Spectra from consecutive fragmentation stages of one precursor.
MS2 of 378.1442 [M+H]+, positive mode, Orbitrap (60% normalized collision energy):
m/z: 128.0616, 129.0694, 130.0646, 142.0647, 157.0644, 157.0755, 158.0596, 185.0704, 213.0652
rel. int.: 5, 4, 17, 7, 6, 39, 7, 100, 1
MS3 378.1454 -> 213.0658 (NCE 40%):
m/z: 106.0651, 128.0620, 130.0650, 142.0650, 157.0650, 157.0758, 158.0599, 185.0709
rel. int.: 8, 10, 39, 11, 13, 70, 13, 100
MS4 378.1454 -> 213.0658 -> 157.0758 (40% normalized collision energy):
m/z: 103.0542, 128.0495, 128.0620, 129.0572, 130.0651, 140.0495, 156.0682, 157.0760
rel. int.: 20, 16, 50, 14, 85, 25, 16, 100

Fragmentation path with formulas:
C21H20N3O4+ -(C9H11NO2)-> C12H9N2O2+ -(C2O2)-> C10H9N2+
Give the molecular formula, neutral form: C21H19N3O4. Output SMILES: O=C(Cn1nc(-c2ccccc2)ccc1=O)NC(Cc1ccccc1)C(=O)O.
